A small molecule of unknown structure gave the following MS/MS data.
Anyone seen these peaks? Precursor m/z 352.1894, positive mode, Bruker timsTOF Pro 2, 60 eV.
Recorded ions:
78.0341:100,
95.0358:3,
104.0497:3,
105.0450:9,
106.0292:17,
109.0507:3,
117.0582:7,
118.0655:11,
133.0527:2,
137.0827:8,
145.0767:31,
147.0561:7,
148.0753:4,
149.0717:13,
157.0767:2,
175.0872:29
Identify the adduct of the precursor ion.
[M+H]+
Which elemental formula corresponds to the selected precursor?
C18H22N7O+
Major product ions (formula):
175.0872 C10H11N2O+, 149.0717 C8H9N2O+, 148.0753 C9H10NO+, 147.0561 C8H7N2O+, 145.0767 C9H9N2+, 106.0292 C6H4NO+, 105.0450 C6H5N2+, 78.0341 C5H4N+
What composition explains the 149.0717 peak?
C8H9N2O+
Top-ranked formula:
C18H21N7O
What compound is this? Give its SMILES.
CCCc1cc(N2CCN(C(=O)c3ccccn3)CC2)n2ncnc2n1
Identity:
1-{5-propyl-[1,2,4]triazolo[1,5-a]pyrimidin-7-yl}-4-(pyridine-2-carbonyl)piperazine
